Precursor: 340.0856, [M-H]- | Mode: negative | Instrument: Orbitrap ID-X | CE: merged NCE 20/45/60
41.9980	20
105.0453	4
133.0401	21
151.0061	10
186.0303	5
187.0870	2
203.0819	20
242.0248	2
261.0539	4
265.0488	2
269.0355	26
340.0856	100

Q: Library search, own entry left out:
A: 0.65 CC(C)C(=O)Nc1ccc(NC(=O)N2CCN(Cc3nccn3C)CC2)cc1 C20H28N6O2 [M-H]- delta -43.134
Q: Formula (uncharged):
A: C18H16ClN3O2
Q: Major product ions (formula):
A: 261.0539 C15H7N3O2-, 186.0303 C9H4N3O2-, 151.0061 C7H4ClN2-, 41.9980 CNO-
Q: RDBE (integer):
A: 12
Q: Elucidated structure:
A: CC(C)C(=O)Nc1ccc(-c2nc(-c3ccc(Cl)cc3)no2)cc1
